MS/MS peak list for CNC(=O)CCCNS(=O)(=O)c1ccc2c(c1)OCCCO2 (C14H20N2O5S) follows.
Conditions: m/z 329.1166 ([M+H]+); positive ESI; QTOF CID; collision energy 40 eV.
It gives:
213.023  8 [C9H9O4S+]
177.066  16
165.055  12
149.060  100 [C9H9O2+]
107.014  54 [C6H3O2+]
100.077  85 [C5H10NO+]
99.092  14 [C5H11N2+]
